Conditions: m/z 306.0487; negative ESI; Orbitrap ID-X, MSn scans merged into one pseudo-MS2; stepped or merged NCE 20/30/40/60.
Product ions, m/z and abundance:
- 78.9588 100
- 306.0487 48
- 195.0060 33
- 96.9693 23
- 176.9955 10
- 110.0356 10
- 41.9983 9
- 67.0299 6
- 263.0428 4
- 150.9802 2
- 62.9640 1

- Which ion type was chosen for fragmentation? [M-H]-
- Formulas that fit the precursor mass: C17H7F2N3O (+0.8 ppm), C7H5F4N9O (+2.1 ppm), C9H14N3O7P (-3.1 ppm); 31 CHNOPSFCl formulas within 5 ppm
- Suggest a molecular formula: C9H14N3O7P
- Write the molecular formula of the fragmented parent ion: C9H13N3O7P-
- Exercise: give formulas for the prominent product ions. 195.0060 C5H8O6P-, 96.9693 H2O4P-, 78.9588 O3P-
- Best-matching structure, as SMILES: c1(N)ccn(C2CC(O)C(COP(=O)(O)O)O2)c(=O)n1
- What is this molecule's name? [(2R,3S,5R)-3-hydroxy-5-(2-hydroxy-4-iminopyrimidin-1-yl)oxolan-2-yl]methyl dihydrogen phosphate
- Documented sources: Escherichia coli
